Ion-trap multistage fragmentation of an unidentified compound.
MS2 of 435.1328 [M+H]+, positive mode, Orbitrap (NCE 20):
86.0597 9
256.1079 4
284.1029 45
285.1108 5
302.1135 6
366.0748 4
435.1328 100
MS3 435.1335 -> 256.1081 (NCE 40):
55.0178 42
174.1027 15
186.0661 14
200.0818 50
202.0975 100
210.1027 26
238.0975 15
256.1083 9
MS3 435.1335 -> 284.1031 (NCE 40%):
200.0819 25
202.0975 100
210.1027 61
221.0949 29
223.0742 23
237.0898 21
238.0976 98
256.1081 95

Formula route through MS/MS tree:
C19H23N4O6S+ -(C5H9NO4S)-> C14H14N3O2+
C19H23N4O6S+ -(C4H9NO3S)-> C15H14N3O3+
Question: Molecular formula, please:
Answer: C19H22N4O6S
Question: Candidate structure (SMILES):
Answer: COc1ccc(-c2c(C)nn3c2NC(=O)CCC3=O)cc1S(=O)(=O)N1CCOCC1
Question: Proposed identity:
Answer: 3-[4-METHOXY-3-(MORPHOLINE-4-SULFONYL)PHENYL]-2-METHYL-4H,5H,6H,7H,8H-PYRAZOLO[1,5-A][1,3]DIAZEPINE-5,8-DIONE
